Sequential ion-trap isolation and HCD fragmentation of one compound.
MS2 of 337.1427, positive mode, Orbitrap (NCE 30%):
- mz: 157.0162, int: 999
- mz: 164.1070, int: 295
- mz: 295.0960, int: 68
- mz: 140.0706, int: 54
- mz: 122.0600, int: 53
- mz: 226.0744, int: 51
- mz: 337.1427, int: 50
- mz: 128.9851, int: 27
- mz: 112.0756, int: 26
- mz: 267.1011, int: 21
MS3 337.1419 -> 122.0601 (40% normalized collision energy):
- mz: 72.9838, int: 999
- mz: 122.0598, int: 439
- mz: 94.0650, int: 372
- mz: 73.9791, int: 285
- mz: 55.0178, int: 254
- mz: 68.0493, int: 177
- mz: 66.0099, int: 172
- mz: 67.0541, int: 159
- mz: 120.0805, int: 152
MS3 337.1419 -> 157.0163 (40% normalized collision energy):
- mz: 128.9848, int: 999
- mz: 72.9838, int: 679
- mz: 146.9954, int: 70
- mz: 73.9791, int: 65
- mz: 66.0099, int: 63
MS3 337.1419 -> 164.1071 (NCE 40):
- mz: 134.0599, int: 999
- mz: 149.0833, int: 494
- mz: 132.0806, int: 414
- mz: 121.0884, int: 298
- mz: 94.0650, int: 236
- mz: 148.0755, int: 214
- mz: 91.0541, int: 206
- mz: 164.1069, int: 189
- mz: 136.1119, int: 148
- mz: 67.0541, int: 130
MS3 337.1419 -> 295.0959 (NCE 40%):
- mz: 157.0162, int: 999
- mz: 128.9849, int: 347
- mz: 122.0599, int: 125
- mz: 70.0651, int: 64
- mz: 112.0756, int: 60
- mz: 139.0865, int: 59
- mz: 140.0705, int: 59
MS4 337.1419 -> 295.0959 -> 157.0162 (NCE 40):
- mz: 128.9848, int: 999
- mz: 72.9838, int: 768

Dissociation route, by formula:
C16H22ClN4O2+ -(C9H14ClN3O)-> C7H8NO+
C16H22ClN4O2+ -(C10H16N2O)-> C6H6ClN2O+
C16H22ClN4O2+ -(C6H8ClN3O)-> C10H14NO+
C16H22ClN4O2+ -(C3H6)-> C13H16ClN4O2+ -(C7H10N2O)-> C6H6ClN2O+
adduct: [M+H]+
formula: C16H21ClN4O2
smiles: CCn1ncc(Cl)c1C(=O)N1CCCC1c1cc(C(C)C)no1
name: 5-[1-(4-CHLORO-1-ETHYL-1H-PYRAZOLE-5-CARBONYL)PYRROLIDIN-2-YL]-3-(PROPAN-2-YL)-1,2-OXAZOLE
